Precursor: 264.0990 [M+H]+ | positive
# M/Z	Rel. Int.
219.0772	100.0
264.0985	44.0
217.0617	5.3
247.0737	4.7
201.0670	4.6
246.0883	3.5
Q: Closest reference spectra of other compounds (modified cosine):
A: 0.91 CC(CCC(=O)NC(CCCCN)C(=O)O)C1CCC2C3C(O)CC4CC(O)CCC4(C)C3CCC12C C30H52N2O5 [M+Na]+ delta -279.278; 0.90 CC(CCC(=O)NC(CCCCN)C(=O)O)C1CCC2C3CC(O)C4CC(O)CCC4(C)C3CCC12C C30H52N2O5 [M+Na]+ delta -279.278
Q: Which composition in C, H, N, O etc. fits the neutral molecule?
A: C12H13N3O4
Q: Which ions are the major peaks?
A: 247.0737 C12H11N2O4+; 246.0883 C12H12N3O3+; 219.0772 C11H11N2O3+; 217.0617 C11H9N2O3+; 201.0670 C11H9N2O2+
Q: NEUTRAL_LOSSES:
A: H3N (ammonia) to 247.0737, H2O (water) to 246.0883, CH3NO (formamide (or NH3 + CO)) to 219.0772
Q: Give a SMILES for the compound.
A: Cc1ccc2oc(C(=O)NC(CO)C(N)=O)cc2n1
Q: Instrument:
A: Bruker timsTOF Pro 2
Q: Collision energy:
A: 20 eV
